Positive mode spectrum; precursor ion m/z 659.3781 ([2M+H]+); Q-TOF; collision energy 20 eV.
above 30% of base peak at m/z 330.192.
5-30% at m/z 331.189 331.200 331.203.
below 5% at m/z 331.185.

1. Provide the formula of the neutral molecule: C17H23N5O2
2. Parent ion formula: C34H47N10O4+
